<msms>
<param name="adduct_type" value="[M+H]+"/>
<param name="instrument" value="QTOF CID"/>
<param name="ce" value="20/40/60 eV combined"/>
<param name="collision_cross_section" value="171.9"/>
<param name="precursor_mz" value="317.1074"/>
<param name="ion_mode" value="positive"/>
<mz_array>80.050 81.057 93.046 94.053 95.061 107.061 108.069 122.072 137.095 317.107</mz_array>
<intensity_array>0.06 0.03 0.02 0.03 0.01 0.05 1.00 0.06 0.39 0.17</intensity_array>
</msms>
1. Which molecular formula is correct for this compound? C15H16N4O2S
2. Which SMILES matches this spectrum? CN(C)c1ncccc1NS(=O)(=O)c1ccc(CC#N)cc1
